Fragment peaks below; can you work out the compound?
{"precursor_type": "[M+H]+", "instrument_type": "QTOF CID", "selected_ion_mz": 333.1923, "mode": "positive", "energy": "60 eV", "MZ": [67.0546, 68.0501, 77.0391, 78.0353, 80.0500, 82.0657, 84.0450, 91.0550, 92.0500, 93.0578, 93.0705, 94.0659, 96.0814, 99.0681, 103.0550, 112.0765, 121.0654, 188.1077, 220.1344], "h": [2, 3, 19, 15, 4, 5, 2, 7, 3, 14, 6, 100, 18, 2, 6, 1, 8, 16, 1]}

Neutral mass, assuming [M+H]+: 333.1923 - 1.0073 = 332.1850 Da.
Taking C17H24N4O3 from the 25 candidates at 10 ppm (+0.6 ppm error, RDBE 8).
Observed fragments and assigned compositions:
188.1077 C12H14NO+, loss of C5H11N3O2
121.0654 C8H9O+, loss of C9H16N4O2
103.0550 C8H7+, loss of C9H18N4O3
96.0814 C6H10N+, loss of C11H15N3O3
94.0659 C6H8N+, loss of C11H17N3O3
93.0578 C6H7N+, loss of C11H18N3O3
91.0550 C7H7+, loss of C10H18N4O3
78.0353 C5H4N+, loss of C12H21N3O3
77.0391 C6H5+, loss of C11H20N4O3; phenyl
Cleavage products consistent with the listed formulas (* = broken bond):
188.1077 *C1CC(*)N(CCOc2ccccc2)C1
121.0654 *CCOc1ccccc1
77.0391 *c1ccccc1
Conclusion: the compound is CCn1c(C2CC(OC)CN2CCOc2ccccc2)n[nH]c1=O, formula C17H24N4O3.
